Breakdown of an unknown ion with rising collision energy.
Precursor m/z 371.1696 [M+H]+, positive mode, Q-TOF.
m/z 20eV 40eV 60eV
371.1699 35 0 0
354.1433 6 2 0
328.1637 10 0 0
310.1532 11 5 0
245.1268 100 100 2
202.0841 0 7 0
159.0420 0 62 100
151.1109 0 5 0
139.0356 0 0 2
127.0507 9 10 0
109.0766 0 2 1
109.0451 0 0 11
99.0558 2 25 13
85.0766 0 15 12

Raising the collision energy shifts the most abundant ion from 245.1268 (C12H16F3N2+) to 159.0420 (C8H6F3+).
Question: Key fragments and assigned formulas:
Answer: 310.1532 C16H19F3N3+; 245.1268 C12H16F3N2+; 159.0420 C8H6F3+; 127.0507 C5H7N2O2+; 109.0451 C7H6F+; 99.0558 C4H7N2O+; 85.0766 C4H9N2+
Question: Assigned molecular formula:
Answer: C17H21F3N4O2
Question: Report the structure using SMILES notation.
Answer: NC(=O)NC1(C(=O)N2CCN(Cc3cccc(C(F)(F)F)c3)CC2)CC1
